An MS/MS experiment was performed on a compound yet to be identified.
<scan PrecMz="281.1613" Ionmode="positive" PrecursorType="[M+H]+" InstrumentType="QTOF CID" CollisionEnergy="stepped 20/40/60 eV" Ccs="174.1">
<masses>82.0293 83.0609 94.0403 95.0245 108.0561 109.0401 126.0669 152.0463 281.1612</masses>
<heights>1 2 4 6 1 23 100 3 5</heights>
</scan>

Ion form [M+H]+; neutral M computed as 281.1613 - 1.0073 = 280.1540.
Tolerance 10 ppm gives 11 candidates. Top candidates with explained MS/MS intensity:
C13H20N4O3 +1.7 ppm, 100%
C10H21FN4O4 -2.4 ppm, 76%
C11H25N2O4P -4.2 ppm, 79%
Best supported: C13H20N4O3, mass error +1.7 ppm, RDBE 6.
Product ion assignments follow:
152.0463 C6H6N3O2+, loss of C7H15NO
126.0669 C5H8N3O+, loss of C8H13NO2
109.0401 C5H5N2O+, loss of C8H16N2O2
95.0245 C4H3N2O+, loss of C9H18N2O2
94.0403 C4H4N3+, loss of C9H17NO3
Matched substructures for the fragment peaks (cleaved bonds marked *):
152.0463 *C(=O)Nc1ccnc(OC)n1
126.0669 *Nc1ccnc(OC)n1
109.0401 *c1ccnc(OC)n1
95.0245 *Oc1nccc(*)n1
Answer: 1-(2,2-dimethyloxan-4-yl)-3-(2-methoxypyrimidin-4-yl)urea; C13H20N4O3; COc1nccc(NC(=O)NC2CCOC(C)(C)C2)n1
